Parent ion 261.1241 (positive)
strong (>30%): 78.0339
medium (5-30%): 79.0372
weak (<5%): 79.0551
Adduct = [M+H]+
Candidate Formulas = C11H17FN2O4 (-1.6 ppm), C14H16N2O3 (+2.8 ppm), C14H16F4 (-7.6 ppm); 18 CHNOPSFCl formulas within 10 ppm
Formula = C14H16N2O3
Smiles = O=C(O)C1CN(C(=O)c2ccccn2)CC1C1CC1
Name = rac-(3R,4R)-4-cyclopropyl-1-(pyridine-2-carbonyl)pyrrolidine-3-carboxylic acid
Instrument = Bruker timsTOF Pro 2
Collision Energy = 60 eV
Ccs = 157.5
